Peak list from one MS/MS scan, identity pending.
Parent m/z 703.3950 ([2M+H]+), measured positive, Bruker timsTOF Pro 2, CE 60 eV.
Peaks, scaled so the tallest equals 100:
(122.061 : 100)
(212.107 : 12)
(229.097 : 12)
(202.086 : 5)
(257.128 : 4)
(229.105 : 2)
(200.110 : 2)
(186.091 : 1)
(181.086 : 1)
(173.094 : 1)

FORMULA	C21H25N3O2
GROUPS	amide, methoxy, benzene ring, indole, piperidine
SMILES	COc1ccc2[nH]cc(C3CCN(C(=O)c4c(C)ccn4C)CC3)c2c1
